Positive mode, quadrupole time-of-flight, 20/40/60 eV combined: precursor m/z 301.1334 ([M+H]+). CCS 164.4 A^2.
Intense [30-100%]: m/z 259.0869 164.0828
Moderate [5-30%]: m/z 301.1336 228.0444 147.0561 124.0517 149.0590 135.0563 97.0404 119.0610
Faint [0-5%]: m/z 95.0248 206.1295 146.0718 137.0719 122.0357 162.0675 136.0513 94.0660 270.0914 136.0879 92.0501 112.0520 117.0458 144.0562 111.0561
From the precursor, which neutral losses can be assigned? C3H6 (propene) to 259.0869
Based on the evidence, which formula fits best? C12H20N4O3S
What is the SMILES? CNS(=O)(=O)C1CCN(c2nccnc2OC(C)C)C1
